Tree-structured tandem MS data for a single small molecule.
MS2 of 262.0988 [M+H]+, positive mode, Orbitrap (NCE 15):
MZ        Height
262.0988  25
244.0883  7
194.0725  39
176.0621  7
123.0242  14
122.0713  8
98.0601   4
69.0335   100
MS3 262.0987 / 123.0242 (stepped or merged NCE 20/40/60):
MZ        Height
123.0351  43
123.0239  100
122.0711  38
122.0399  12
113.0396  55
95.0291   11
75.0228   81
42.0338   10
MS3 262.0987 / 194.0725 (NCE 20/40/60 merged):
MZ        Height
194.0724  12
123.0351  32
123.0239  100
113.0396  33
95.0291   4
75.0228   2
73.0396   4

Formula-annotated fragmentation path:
C13H13FN3O2+, minus C4H4O gives C9H9FN3O+
{"formula": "C13H12FN3O2", "smiles": "O=C(NCc1noc(-c2ccc(F)cc2)n1)C1CC1"}
